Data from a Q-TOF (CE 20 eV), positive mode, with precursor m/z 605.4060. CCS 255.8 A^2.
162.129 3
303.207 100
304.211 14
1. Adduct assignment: [2M+H]+
2. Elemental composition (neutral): C18H26N2O2
3. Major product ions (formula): 303.207 C18H27N2O2+
4. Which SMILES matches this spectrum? Cc1ccccc1C1(CNC(=O)NC2CCC(O)CC2)CC1
